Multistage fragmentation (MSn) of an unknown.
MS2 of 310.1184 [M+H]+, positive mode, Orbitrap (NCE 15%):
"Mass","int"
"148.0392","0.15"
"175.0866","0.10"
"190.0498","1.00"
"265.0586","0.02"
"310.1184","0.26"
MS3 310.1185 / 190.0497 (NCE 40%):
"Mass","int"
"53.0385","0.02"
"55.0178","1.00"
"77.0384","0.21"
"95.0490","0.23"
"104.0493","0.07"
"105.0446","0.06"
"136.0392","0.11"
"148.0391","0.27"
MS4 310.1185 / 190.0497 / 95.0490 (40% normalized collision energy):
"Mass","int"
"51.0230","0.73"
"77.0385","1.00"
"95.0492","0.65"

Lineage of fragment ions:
C17H16N3O3+, minus C7H8N2 gives C10H8NO3+
FORMULA: C17H15N3O3
SMILES: O=C(CCn1c(=O)oc2ccccc21)NN=Cc1ccccc1
